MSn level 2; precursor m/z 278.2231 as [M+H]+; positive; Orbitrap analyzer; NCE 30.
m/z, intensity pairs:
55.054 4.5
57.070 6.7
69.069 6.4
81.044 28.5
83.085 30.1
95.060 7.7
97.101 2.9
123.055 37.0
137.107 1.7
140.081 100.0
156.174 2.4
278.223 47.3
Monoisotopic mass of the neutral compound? 277.2154
What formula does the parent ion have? C16H28N3O+
Major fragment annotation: 140.081 C6H10N3O+, 123.055 C6H7N2O+, 95.060 C5H7N2+, 83.085 C6H11+, 81.044 C4H5N2+, 69.069 C5H9+, 57.070 C4H9+, 55.054 C4H7+
Formula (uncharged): C16H27N3O
DBE: 5
Which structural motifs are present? amide, pyrazole
Known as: 3-(1H-PYRAZOL-4-YL)-N-(3,3,5,5-TETRAMETHYLCYCLOHEXYL)PROPANAMIDE
Annotation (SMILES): CC1(C)CC(NC(=O)CCc2cn[nH]c2)CC(C)(C)C1
